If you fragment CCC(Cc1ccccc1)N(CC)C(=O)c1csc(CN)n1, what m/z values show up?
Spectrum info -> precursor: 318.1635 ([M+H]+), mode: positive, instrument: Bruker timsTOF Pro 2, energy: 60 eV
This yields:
83.990:5 91.055:100 96.045:3 98.006:19 100.022:4 110.006:2 111.002:3 111.985:33 114.037:3 126.001:21 128.017:35 141.012:5
Ion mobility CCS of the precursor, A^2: 171.6
